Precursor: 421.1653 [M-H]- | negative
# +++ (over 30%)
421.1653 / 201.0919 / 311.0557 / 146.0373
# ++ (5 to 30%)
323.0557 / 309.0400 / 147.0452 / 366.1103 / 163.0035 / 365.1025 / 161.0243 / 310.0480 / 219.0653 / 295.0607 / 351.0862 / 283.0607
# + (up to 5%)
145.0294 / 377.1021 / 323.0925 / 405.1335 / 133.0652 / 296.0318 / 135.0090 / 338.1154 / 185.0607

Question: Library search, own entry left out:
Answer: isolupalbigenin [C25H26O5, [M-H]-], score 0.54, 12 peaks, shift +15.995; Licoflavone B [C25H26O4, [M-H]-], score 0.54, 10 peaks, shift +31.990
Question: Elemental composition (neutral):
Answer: C25H26O6
Question: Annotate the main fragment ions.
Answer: 311.0557 C17H11O6-; 201.0919 C13H13O2-; 146.0373 C9H6O2-
Question: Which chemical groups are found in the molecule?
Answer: phenol, benzene ring, prenyl
Question: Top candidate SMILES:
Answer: CC(C)=CCc1cc(-c2cc(=O)c3c(O)cc(O)c(CC=C(C)C)c3o2)cc(O)c1O
Question: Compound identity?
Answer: Epimedokoreanin B
Question: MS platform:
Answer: Orbitrap ID-X, MSn scans merged into one pseudo-MS2
Question: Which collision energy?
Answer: merged NCE 20/40/60
